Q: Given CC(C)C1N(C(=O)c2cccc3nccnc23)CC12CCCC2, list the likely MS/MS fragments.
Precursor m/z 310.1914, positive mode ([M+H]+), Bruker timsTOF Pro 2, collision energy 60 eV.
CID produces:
- s, 30-100%: 129.0453, 157.0416
- m, 5-30%: 102.0347
- w, 0-5%: 147.0560
CCS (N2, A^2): 174.4
